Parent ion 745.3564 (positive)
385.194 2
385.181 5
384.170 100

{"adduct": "[2M+Na]+", "neutral_mass": "361.1824", "formula": "C19H27N3O2S", "precursor_ion": "C38H54N6NaO4S2+", "instrument": "Bruker timsTOF Pro 2", "collision_energy": "20 eV", "ccs": "266.3"}
